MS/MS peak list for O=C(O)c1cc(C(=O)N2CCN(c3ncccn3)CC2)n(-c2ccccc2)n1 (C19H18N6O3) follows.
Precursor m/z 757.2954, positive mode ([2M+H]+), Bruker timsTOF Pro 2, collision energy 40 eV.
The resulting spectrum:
[379.1514,100.0%]
CCS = 273.6
